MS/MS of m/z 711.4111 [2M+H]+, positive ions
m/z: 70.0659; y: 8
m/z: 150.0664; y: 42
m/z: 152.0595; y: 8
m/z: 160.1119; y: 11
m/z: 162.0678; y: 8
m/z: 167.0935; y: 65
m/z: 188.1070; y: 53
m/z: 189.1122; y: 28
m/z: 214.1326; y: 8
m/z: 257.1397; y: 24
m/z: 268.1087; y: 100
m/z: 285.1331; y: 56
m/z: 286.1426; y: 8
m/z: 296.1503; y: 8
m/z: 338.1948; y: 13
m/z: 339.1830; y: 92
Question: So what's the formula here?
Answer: C19H25N5O2
Question: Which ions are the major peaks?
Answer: 339.1830 C19H23N4O2+, 268.1087 C15H14N3O2+, 257.1397 C14H17N4O+, 188.1070 C12H14NO+, 167.0935 C7H11N4O+, 160.1119 C11H14N+, 150.0664 C7H8N3O+, 70.0659 C4H8N+
Question: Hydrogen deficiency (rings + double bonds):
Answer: 10
Question: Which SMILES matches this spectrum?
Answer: C(C)(C)c1n[nH]c(C(N)=O)c1NC(=O)c1ccc(CN(C)CC=C)cc1
Question: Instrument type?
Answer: Bruker timsTOF Pro 2
Question: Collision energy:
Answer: 60 eV
Question: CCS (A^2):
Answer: 267.1
